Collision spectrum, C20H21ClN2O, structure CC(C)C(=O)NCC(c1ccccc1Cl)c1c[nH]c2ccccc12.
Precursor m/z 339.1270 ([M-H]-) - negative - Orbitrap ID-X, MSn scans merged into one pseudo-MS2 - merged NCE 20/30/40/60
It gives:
- intermediate, 5–30 %: 86.0605 / 157.0769 / 226.0431 / 239.0498
- dominant, > 30 %: 130.0661 / 227.1190 / 254.0377 / 339.1267
